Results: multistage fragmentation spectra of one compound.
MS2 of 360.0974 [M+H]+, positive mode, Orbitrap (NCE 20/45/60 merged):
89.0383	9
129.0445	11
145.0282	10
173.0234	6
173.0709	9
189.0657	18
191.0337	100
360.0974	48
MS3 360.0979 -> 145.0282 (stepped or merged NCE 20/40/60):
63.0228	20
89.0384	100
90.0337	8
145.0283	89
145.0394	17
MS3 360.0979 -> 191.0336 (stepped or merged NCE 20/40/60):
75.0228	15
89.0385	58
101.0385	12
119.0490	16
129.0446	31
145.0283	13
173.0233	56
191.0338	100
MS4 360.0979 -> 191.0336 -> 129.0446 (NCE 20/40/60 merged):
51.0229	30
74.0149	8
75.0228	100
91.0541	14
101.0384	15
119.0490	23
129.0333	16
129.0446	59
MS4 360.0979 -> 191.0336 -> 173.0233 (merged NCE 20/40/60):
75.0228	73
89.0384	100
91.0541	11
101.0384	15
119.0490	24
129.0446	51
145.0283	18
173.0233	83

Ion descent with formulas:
C20H14N3O4+ -(C11H9N3O2)-> C9H5O2+
Formula: C20H13N3O4
Smiles: CCc1nc2cc(-c3noc(-c4cc5ccccc5oc4=O)n3)ccc2o1
